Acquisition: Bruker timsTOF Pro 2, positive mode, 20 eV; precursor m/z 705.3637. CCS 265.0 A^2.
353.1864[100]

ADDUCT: [2M+H]+
NEUTRAL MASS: 352.1787
FORMULA: C21H24N2O3
